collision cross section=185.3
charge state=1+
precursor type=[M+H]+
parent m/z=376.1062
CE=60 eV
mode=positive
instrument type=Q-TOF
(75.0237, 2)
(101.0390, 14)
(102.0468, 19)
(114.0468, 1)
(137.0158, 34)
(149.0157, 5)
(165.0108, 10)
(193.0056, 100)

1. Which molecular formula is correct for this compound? C18H18ClN3O4
2. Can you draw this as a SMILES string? COC1CC(c2nnc(C)o2)N(C(=O)c2oc3c(Cl)cccc3c2C)C1
